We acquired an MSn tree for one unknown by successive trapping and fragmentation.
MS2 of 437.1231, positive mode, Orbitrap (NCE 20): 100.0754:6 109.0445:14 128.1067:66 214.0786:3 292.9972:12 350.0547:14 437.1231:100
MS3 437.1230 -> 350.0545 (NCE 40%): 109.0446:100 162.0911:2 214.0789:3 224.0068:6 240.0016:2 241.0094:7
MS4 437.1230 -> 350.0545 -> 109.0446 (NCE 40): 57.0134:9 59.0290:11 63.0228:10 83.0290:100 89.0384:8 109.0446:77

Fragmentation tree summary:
C21H27BrFN2O2+ -(C4H9NO)-> C17H18BrFNO+ -(C10H12BrNO)-> C7H6F+
Fragmented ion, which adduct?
[M+H]+
Molecular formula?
C21H26BrFN2O2
Any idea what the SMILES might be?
Fc1ccccc1COc1ccc(Br)cc1CNCCCN1CCOCC1
Putative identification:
N-{5-bromo-2-[(2-fluorobenzyl)oxy]benzyl}-N-[3-(4-morpholinyl)propyl]amine
